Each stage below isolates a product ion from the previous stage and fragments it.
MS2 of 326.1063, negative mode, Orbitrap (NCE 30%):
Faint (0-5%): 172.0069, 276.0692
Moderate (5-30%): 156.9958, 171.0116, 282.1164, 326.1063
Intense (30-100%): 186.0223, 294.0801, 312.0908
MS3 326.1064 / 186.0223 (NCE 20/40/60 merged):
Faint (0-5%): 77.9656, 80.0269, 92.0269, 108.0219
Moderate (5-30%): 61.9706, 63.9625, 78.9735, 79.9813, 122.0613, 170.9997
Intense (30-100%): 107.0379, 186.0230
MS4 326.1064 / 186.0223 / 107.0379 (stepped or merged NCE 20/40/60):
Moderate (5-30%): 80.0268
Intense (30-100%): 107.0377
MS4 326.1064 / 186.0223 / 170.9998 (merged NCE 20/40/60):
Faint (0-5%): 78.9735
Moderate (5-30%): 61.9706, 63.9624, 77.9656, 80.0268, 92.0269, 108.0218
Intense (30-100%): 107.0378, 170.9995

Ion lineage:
C15H20NO5S-, minus C8H12O2 gives C7H8NO3S-, minus CH3O2S gives C6H5NO-
C15H20NO5S-, minus C8H12O2 gives C7H8NO3S-, minus CH3 gives C6H5NO3S-
How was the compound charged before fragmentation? [M-H]-. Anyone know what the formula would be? C15H21NO5S. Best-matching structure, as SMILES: COc1cccc(S(=O)(=O)N2CCC(CCC(=O)O)CC2)c1.
